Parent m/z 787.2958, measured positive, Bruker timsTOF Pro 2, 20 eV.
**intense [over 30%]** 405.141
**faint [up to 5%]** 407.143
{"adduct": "[2M+Na]+", "neutral_mass": "382.1529", "formula": "C21H22N2O5"}
